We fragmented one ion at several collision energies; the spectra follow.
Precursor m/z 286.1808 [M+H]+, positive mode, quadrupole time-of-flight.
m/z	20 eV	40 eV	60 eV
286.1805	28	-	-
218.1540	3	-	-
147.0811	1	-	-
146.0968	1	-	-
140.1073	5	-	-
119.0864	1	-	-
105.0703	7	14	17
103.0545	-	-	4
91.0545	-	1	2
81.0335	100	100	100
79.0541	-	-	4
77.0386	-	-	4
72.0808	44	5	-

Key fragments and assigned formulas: 105.0703 C8H9+, 81.0335 C5H5O+, 72.0808 C4H10N+
Neutral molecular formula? C18H23NO2
Putative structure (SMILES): CC(CC(=O)N(Cc1ccco1)C(C)C)c1ccccc1
